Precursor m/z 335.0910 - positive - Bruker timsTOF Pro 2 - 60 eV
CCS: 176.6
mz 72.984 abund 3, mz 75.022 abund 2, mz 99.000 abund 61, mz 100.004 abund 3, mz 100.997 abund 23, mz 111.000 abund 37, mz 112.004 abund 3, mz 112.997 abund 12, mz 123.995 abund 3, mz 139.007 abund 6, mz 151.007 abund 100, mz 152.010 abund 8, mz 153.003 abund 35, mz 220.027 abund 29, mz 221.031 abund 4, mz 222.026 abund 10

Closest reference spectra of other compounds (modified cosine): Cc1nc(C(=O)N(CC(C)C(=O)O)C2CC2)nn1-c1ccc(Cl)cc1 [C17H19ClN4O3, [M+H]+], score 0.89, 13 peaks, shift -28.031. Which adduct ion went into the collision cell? [M+H]+. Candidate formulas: C7H17Cl2FN8O2 (+0.5 ppm), C15H15ClN4O3 (+1.4 ppm), C10H20F2N2O4S2 (+1.4 ppm), C14H20Cl2N2O3 (-4.1 ppm), C16H15F5S (+6.8 ppm); 99 CHNOPSFCl formulas within 10 ppm. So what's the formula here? C15H15ClN4O3. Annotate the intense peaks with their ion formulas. 220.027 C10H7ClN3O+; 111.000 C6H4Cl+. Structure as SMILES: Clc1ccc(-n2nc(C(=O)N3CCCC3C(=O)O)nc2C)cc1.
